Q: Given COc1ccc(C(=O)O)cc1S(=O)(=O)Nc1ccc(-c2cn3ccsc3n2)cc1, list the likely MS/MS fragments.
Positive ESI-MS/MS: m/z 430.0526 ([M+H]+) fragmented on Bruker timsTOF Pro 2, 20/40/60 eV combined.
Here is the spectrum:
430.0536(76)[C19H16N3O5S2+] 412.0419(12)[C19H14N3O4S2+] 348.0796(4) 320.0851(4) 229.0662(3) 228.0588(4) 217.0489(7) 215.0516(100) 214.0437(19)[C11H8N3S+] 200.0291(4) 188.0408(26) 187.0331(6)
